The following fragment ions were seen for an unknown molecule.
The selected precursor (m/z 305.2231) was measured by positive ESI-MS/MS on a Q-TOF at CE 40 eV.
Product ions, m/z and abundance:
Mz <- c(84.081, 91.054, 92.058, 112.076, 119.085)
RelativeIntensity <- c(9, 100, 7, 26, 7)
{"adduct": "[M+H]+", "formula": "C18H28N2O2", "smiles": "CCC(c1ccccc1)N1CCC(C(=O)NCCCO)CC1"}
